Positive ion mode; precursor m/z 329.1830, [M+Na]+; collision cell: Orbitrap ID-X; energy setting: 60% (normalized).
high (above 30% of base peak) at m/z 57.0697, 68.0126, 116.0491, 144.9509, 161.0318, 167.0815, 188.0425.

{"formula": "C17H26N2O3", "smiles": "COCCNC(=O)NCC1(c2ccc(OC)cc2)CCCC1"}
